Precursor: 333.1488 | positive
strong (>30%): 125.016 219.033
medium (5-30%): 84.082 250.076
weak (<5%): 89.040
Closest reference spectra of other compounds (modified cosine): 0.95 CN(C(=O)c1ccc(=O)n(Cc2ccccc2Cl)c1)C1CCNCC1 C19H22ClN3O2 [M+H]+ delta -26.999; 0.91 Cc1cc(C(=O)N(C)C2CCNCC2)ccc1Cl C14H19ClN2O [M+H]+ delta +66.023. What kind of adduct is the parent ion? [M+H]+. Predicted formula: C17H21ClN4O. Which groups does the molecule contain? amide; secondary amine; benzene ring; piperidine; pyrazole; aryl chloride. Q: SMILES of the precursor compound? CN(C(=O)c1cnn(Cc2ccccc2Cl)c1)C1CCNCC1. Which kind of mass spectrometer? Bruker timsTOF Pro 2. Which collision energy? 40 eV. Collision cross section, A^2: 185.2.
